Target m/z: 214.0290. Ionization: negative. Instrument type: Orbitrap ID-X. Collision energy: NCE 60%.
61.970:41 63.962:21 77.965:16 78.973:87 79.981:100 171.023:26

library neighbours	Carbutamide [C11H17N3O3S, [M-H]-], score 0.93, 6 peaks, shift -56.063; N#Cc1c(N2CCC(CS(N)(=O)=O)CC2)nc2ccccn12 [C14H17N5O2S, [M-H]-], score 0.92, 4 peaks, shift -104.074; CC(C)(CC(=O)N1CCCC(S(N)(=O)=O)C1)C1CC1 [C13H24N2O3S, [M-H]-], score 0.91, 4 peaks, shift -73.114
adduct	[M-H]-
candidate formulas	C7H9N3O3S (-0.9 ppm), C6H11ClFNO4 (+1.0 ppm), C5H3F2N7O (-2.0 ppm), C15H5NO (-3.9 ppm); 9 CHNOPSFCl formulas within 5 ppm
formula	C7H9N3O3S
precursor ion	C7H8N3O3S-
fragments	79.981 H2NO2S-; 78.973 HNO2S-; 61.970 NOS-
smiles	NC(=O)NS(=O)(=O)c1ccc(N)cc1
name	Sulfacarbamide
